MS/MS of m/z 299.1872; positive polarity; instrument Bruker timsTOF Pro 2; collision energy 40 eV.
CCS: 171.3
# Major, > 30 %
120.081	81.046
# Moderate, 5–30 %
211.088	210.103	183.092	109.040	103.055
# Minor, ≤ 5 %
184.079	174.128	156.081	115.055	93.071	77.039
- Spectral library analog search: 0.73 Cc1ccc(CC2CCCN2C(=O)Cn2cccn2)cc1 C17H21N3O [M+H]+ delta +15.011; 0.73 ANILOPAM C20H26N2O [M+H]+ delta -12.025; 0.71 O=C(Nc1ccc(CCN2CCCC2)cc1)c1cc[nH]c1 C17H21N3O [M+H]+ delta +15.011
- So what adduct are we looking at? [M+H]+
- Theoretical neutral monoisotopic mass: 298.1794
- Deduce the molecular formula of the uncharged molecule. C17H22N4O
- Annotated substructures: amide, tertiary amine, benzene ring, pyrrolidine, pyrazole
- Any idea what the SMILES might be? C1CCCN1C(CNC(=O)Cc1ccn[nH]1)c1ccccc1
- Which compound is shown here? N-[2-phenyl-2-(pyrrolidin-1-yl)ethyl]-2-(1H-pyrazol-5-yl)acetamide
